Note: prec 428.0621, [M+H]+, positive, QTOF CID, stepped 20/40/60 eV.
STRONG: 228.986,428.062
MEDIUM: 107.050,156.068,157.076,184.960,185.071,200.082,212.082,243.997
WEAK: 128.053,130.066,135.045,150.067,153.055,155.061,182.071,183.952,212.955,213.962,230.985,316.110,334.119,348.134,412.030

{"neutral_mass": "427.0532", "precursor_ion": "C20H19BrN3O3+", "fragments": "228.986 C9H10BrO2+, 200.082 C11H10N3O+, 185.071 C11H9N2O+, 184.960 C7H6BrO+, 157.076 C10H9N2+", "diagnostic_ions": "107.050 = hydroxybenzyl", "formula": "C20H18BrN3O3", "rdbe": "13", "groups": "amide, methoxy, benzene ring, aryl bromide", "smiles": "n1ncc(C(=O)NCc2cc(OC)c(OC)cc2Br)cc1-c1ccccc1"}
